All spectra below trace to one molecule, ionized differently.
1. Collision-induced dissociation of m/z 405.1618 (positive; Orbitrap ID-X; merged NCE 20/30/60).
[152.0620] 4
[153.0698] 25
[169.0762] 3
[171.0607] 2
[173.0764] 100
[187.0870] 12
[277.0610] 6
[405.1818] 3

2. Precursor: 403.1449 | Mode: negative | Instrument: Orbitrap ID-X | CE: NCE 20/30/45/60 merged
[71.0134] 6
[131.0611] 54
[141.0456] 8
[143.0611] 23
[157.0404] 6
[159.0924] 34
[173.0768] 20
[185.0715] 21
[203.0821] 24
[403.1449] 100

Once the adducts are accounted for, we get 404.1545 from 405.1618 as [M+H]+; 404.1522 from 403.1449 as [M-H]-.
FORMULA: C24H21FN2O3
FRAGMENTS: from the [M-H]- precursor, 203.0821 C11H11N2O2-; 185.0715 C11H9N2O-; 159.0924 C10H11N2-; 143.0611 C9H7N2-; 131.0611 C8H7N2-
CLASS: Naphthalenes
NAME: ONO-AE3-208
SMILES: CC(C(=O)Nc1cc(C#N)ccc1CCCC(=O)O)c1ccc(F)c2ccccc12
